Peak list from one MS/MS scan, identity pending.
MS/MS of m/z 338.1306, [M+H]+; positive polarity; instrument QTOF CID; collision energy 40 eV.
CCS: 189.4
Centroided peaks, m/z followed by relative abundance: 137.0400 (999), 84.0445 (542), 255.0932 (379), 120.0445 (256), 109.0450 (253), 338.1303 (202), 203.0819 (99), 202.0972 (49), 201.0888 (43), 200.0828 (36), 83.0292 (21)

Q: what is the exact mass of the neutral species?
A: 337.1227
Q: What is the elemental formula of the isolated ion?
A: C19H17FN3O2+
Q: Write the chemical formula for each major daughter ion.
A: 137.0400 C8H6FO+, 120.0445 C7H6NO+, 109.0450 C7H6F+
Q: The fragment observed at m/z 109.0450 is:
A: C7H6F+
Q: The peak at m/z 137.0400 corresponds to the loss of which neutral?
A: C11H11N3O
Q: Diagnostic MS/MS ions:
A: 109.0450 = fluorobenzyl
Q: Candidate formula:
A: C19H16FN3O2
Q: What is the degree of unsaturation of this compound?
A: 13
Q: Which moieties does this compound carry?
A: amide; benzene ring; pyrimidine; aryl fluoride
Q: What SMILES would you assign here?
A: c1(-c2ccc(NC(=O)c3cc(F)ccc3C)cc2)nc(C)cc(=O)[nH]1
